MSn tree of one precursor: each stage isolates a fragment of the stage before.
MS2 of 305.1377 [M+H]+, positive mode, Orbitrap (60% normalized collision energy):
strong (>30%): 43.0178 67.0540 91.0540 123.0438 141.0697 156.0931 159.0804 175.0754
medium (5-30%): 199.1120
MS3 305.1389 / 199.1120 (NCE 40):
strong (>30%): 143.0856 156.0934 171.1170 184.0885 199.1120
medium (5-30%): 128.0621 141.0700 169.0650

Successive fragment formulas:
C17H21O5+, minus C3H6O4 gives C14H15O+
- Neutral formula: C17H20O5
- Identify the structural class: Organoheterocyclic compounds > Naphthofurans
- Any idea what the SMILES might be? CC(=O)OC1c2c(C)coc2C(=O)C23OC2CCC(C)C13C
- Name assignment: 1,10-Epoxydecompositin
- Family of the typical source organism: Asteraceae
